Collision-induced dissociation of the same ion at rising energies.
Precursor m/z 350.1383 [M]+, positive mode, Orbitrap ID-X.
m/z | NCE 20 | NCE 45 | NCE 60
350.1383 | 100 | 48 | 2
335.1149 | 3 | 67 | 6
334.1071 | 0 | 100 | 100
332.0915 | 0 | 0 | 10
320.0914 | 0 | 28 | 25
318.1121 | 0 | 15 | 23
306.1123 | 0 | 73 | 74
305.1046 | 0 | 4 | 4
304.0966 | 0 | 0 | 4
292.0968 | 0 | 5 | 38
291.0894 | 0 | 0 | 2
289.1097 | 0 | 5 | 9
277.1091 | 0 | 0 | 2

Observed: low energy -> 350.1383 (C21H20NO4+) base peak; high energy -> 334.1071 (C20H16NO4+) base peak.
Formula	C21H20NO4+
Class	Alkaloids and derivatives / Protoberberine alkaloids and derivatives
Name	13-Methylberberine
Smiles	COc1ccc2c(C)c3[n+](cc2c1OC)CCc1cc2c(cc1-3)OCO2
Reported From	Corydalis solida
